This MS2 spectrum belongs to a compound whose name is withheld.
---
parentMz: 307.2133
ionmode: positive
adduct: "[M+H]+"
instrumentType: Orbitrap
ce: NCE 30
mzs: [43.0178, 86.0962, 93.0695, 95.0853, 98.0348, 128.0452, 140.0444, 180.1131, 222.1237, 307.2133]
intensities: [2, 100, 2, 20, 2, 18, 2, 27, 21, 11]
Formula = C16H26N4O2
Smiles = Cc1nc(C(=O)NCC2(N3CCCCC3)CCCCC2)no1
